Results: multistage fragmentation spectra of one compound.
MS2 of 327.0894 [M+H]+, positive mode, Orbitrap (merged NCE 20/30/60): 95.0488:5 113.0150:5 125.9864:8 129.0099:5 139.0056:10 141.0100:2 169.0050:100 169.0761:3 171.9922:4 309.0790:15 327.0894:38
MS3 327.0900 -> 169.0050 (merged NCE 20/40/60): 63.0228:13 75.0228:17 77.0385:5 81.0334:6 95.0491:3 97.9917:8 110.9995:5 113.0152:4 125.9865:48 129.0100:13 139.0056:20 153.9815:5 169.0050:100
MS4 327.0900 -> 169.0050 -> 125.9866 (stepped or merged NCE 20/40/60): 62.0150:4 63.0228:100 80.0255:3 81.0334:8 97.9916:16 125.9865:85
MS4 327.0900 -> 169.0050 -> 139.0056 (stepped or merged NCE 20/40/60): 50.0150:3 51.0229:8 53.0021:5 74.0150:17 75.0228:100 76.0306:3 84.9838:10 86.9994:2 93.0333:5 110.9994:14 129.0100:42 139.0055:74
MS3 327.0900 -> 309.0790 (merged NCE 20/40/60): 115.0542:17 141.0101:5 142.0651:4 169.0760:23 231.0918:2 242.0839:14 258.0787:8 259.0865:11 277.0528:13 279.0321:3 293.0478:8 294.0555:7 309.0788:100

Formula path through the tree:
C18H16ClN2O2+ -(C10H10N2)-> C8H6ClO2+ -(C2H3O)-> C6H3ClO+
C18H16ClN2O2+ -(H2O)-> C18H14ClN2O+
{"formula": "C18H15ClN2O2", "name": "5-chloro-2-methoxy-N-(2-methylquinolin-8-yl)benzamide", "smiles": "COc1ccc(Cl)cc1C(=O)Nc1cccc2ccc(C)nc12"}
